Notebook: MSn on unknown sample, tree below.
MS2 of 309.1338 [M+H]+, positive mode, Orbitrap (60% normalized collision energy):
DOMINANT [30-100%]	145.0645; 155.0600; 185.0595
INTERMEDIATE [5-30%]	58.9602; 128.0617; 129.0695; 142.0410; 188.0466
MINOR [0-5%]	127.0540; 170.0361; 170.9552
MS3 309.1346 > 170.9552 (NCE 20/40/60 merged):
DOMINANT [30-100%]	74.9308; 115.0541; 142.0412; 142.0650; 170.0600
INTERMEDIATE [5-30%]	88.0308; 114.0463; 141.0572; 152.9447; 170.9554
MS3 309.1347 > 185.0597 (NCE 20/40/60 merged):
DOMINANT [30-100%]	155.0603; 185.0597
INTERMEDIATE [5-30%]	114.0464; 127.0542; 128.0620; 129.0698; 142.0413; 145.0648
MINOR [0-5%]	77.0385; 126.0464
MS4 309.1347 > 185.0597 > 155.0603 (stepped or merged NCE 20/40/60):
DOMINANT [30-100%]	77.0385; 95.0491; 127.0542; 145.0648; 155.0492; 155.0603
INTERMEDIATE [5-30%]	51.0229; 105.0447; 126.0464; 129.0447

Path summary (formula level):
C17H17N4O2+ -(C5H8N4)-> C12H9O2+
formula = C17H16N4O2
smiles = COc1cc2ccccc2cc1C(=O)N1CC(n2nccn2)C1
